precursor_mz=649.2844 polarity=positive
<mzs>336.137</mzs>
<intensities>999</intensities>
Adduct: [2M+Na]+
Formula: C19H20FNO2
Instrument: Bruker timsTOF Pro 2
Collision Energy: 40 eV
Ccs: 257.6
